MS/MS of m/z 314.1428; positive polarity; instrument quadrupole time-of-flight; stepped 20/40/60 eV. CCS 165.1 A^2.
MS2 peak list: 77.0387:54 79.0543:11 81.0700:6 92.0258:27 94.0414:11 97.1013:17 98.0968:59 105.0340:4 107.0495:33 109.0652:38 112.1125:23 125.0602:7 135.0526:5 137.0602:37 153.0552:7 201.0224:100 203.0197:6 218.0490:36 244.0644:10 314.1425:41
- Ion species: [M+H]+
- Proposed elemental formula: C15H23NO4S
- Class-specific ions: 77.0387 = phenyl
- Please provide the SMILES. COc1ccc(OC)c(S(=O)(=O)N2C(C)CCCC2C)c1
